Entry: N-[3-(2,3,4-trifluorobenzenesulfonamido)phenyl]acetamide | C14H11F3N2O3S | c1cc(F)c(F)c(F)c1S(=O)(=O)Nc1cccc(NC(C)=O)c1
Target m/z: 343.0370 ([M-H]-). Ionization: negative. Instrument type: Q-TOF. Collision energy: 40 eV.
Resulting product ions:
mz,Abund,label
343.036,0.08,C14H10F3N2O3S-
323.030,0.34,C14H9F2N2O3S-
281.019,0.54,C12H7F2N2O2S-
280.012,0.23,C12H6F2N2O2S-
261.014,0.29,C12H6FN2O2S-
259.069,0.31,
243.038,0.11,
239.062,0.08,
217.058,0.93,
216.050,1.00,
197.052,0.12,
149.072,0.42,C8H9N2O-
148.064,0.29,C8H8N2O-
147.006,0.17,
131.011,0.24,C6H2F3-
107.061,0.20,C6H7N2-
Ion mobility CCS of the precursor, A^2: 169.6
